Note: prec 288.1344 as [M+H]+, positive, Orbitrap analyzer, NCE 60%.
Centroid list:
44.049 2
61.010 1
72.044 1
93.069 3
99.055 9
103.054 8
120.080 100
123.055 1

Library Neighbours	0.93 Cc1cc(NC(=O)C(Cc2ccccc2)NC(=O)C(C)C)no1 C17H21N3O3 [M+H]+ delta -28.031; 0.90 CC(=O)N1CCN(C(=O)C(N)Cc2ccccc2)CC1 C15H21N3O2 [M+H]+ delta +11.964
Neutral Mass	287.1270
Formula	C15H17N3O3
Fragments	120.080 C8H10N+; 103.054 C8H7+; 99.055 C4H7N2O+; 93.069 C7H9+
Rdbe	9
Smiles	CC(=O)NC(Cc1ccccc1)C(=O)Nc1cc(C)on1
